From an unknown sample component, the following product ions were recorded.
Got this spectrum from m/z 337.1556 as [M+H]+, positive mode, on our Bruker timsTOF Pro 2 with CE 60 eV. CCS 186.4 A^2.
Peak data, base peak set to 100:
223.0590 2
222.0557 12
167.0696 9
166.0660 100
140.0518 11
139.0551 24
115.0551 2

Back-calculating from [M+H]+, 337.1556 - 1.0073 yields a neutral mass of 336.1483 Da.
Against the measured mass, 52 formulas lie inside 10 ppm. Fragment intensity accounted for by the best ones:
C13H20N8OS +0.7 ppm, 99%
C20H20N2O3 +2.8 ppm, 99%
C10H18F2N8O3 +4.0 ppm, 98%
C14H21N6O2P +5.8 ppm, 99%
C13H17FN8O2 +7.4 ppm, 99%
Coverage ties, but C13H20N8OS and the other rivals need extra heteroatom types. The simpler C20H20N2O3 is right (+2.8 ppm; RDBE 12).
Going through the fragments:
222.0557 C14H8NO2+, loss of C6H13NO
166.0660 C12H8N+, loss of C8H13NO3
Interpreted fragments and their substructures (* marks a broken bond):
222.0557 *C(=O)c1ccc2nc(-c3ccccc3)oc2c1
Confirmed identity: N-[(2-methyloxolan-2-yl)methyl]-2-phenyl-1,3-benzoxazole-6-carboxamide, C20H20N2O3, CC1(CNC(=O)c2ccc3nc(-c4ccccc4)oc3c2)CCCO1
